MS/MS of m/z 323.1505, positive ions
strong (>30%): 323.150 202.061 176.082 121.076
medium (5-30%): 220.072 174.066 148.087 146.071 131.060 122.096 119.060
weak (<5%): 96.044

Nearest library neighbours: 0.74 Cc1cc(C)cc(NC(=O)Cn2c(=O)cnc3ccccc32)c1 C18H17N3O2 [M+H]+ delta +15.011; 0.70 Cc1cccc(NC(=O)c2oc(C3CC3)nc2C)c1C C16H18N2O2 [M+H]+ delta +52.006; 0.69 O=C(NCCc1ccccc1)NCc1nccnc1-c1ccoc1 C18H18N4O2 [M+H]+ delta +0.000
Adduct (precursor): [M+H]+
Neutral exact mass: 322.1430
Identify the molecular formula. C18H18N4O2
Annotated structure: c1ccn2c(=O)c(NC(=O)Nc3cccc(C)c3C)c(C)nc2c1
Instrument: Orbitrap ID-X
Collision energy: NCE 20/30/60 merged
